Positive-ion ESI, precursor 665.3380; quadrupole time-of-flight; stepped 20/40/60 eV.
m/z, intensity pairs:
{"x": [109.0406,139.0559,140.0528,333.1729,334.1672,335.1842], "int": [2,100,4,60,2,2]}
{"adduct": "[2M+H]+", "formula": "C17H21FN4O2", "fragments": "139.0559 C8H8FO+", "smiles": "COc1ccc(CN2CCN(C(=O)c3cnn(C)c3)CC2)cc1F", "name": "1-[(3-fluoro-4-methoxyphenyl)methyl]-4-(1-methyl-1H-pyrazole-4-carbonyl)piperazine"}
